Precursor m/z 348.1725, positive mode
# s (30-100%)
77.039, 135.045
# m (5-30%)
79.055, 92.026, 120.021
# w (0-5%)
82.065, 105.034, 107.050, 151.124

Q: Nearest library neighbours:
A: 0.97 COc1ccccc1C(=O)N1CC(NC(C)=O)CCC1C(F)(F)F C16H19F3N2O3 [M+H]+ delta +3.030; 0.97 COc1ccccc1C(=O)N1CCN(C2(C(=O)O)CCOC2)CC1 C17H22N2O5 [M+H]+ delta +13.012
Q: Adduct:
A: [M+H]+
Q: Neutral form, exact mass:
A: 347.1645
Q: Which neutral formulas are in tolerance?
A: C18H22FN3O3 (+2.0 ppm), C16H27FNO4P (-2.7 ppm), C10H27ClFN7OS (-5.2 ppm), C13H25N5O4S (+7.2 ppm), C12H27ClFN3O5 (+8.3 ppm); 52 CHNOPSFCl formulas within 10 ppm
Q: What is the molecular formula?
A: C18H22FN3O3
Q: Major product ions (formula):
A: 77.039 C6H5+
Q: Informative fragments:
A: 77.039 = phenyl
Q: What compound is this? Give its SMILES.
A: C1CC(c2noc(-c3ccccc3OC)n2)CCN1C(=O)C(C)(C)F
Q: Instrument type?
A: Bruker timsTOF Pro 2
Q: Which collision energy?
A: 60 eV
Q: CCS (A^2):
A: 172.9
